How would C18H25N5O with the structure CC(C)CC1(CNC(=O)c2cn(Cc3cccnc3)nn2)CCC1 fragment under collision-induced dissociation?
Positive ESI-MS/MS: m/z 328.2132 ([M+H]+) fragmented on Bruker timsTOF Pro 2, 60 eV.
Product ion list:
65.0390:17 92.0499:100 93.0574:93 104.0501:14 106.0652:9 131.0610:22
Collision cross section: 187.4
